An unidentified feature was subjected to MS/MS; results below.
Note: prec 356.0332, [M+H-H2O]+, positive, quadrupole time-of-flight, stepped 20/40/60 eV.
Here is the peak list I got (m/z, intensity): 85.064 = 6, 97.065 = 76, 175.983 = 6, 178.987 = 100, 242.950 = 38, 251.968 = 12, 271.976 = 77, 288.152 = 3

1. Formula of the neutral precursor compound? C13H15ClF3NO4S
2. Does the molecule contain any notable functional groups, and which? alcohol, sulfonamide, benzene ring, trifluoromethyl, aryl chloride
3. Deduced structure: CC1OCCC1(O)CNS(=O)(=O)c1ccc(Cl)cc1C(F)(F)F
4. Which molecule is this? 4-chloro-N-[(3-hydroxy-2-methyloxolan-3-yl)methyl]-2-(trifluoromethyl)benzene-1-sulfonamide
